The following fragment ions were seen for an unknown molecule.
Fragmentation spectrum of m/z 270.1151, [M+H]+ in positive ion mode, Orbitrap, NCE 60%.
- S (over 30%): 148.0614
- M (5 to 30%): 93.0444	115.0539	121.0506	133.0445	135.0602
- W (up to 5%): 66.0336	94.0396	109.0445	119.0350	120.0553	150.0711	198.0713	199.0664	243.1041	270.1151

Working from [M+H]+: M = 270.1151 - 1.0073 = 269.1078 Da.
Candidates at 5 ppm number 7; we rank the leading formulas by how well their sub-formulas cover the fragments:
C14H12FN5 +0.6 ppm, 100%
C11H13F2N5O -3.7 ppm, 99%
C7H20N5O2PS +1.1 ppm, 12%
C13H19NO3S -2.8 ppm, 12%
Fragment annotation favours C14H12FN5, with a +0.6 ppm error and RDBE of 11.
Explaining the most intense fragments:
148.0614 C6H6N5+, loss of C8H7F
135.0602 C9H8F+, loss of C5H5N5
133.0445 C9H6F+, loss of C5H7N5
121.0506 C5H5N4+, loss of C9H8FN
115.0539 C9H7+, loss of C5H6FN5
109.0445 C7H6F+, loss of C7H7N5; fluorobenzyl
Our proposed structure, Fc1cccc2c1CN(c1ncnc3[nH]ncc13)CC2, matches the formula C14H12FN5.
